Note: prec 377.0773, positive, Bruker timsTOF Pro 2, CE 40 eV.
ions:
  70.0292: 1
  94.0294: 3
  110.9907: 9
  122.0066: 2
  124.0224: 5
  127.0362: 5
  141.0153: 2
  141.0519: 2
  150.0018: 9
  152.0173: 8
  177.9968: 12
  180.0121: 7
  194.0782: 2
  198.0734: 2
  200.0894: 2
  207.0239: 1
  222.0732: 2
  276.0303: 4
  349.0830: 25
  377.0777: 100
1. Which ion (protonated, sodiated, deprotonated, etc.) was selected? [M+H]+
2. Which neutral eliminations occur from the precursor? CO (carbon monoxide) to 349.0830
3. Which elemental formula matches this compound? C18H14F2N2O3S
4. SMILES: O=C(c1cnc(-c2ccco2)s1)N1CCOC(c2ccc(F)cc2F)C1
